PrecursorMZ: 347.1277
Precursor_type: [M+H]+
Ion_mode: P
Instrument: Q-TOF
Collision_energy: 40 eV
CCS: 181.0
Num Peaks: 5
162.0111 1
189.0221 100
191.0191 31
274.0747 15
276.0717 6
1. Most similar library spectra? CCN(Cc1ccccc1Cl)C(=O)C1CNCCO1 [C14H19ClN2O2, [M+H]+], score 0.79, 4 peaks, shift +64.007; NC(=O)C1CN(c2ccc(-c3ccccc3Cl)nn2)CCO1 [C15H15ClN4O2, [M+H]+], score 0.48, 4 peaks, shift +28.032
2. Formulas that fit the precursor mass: C17H19ClN4O2 (+2.2 ppm), C9H24Cl2N8S (-5.0 ppm), C14H20ClF5N2 (-8.9 ppm); 87 CHNOPSFCl formulas within 10 ppm
3. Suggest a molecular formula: C17H19ClN4O2
4. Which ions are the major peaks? 274.0747 C14H13ClN3O+; 189.0221 C10H6ClN2+
5. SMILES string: CCNC(=O)CN(CC)C(=O)c1ccnc(-c2ccc(Cl)cc2)n1
